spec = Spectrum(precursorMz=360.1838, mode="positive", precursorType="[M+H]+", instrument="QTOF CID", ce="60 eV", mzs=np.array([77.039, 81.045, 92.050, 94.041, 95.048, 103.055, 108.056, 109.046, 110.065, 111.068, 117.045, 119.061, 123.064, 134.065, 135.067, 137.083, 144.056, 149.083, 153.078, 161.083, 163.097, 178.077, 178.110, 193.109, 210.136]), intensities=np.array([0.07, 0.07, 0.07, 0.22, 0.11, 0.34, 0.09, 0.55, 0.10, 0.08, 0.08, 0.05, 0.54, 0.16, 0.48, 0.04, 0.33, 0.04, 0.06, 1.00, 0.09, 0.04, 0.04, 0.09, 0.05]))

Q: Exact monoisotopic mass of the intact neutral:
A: 359.1758
Q: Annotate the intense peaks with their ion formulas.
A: 123.064 C5H7N4+
Q: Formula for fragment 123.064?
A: C5H7N4+
Q: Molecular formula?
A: C18H22FN5O2
Q: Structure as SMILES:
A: COC1CN(c2ccnc(N)n2)CC1NC(=O)CCc1ccccc1F
